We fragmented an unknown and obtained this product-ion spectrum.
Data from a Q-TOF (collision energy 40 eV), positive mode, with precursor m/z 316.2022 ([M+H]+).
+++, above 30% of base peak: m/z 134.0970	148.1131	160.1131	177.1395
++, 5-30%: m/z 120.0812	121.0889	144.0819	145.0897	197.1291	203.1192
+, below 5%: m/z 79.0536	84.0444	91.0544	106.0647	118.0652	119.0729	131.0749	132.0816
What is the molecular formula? C18H25N3O2. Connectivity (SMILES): CC1CN(C)c2ccccc2CN1C(=O)NC1CC2CCC1O2.
